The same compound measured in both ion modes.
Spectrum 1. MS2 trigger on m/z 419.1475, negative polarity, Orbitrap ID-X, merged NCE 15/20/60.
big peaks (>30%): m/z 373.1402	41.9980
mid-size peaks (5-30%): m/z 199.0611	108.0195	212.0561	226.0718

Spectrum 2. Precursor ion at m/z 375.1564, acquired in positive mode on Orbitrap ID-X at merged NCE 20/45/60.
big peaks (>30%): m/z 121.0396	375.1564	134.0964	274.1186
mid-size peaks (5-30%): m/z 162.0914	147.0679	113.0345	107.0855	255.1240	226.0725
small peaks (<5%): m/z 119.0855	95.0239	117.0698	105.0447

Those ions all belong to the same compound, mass 374.1493 from 419.1475 as [M+HCOO]-, 374.1491 from 375.1564 as [M+H]+.
What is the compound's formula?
C20H18N6O2
MS2 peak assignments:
from the [M+H]+ precursor, 226.0725 C11H8N5O+, 162.0914 C10H12NO+, 147.0679 C9H9NO+, 134.0964 C9H12N+, 107.0855 C8H11+
Structural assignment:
Cc1ccc(C)c(NC(=O)Cn2cnc(-c3noc(-c4ccncc4)n3)c2)c1
